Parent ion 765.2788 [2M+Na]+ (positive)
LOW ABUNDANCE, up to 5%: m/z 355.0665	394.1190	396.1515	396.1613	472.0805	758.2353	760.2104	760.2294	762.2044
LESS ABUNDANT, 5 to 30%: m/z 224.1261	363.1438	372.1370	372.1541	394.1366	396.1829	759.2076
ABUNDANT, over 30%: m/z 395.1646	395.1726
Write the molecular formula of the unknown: C20H19F2N3O2
MS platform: Bruker timsTOF Pro 2
Energy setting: 20 eV
CCS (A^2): 278.1
